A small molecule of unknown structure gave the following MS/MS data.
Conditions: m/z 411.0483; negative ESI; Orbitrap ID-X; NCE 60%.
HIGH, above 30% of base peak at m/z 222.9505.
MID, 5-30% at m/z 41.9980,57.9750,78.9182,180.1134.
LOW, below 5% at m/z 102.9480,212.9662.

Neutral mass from [M-H]-: 411.0483 + 1.0073 = 412.0556 Da.
Allowing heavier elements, C16H21BrN4O2S fits at -3.1 ppm (RDBE 8).
Going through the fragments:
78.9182 Br-, loss of C16H20N4O2S; bromide
57.9750 CNS-, loss of C15H20BrN3O2
41.9980 CNO-, loss of C15H20BrN3OS; cyanate
The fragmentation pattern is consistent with O=C(CCN1CCCCC1)NNC(=S)NC(=O)c1ccc(Br)cc1, formula C16H21BrN4O2S.
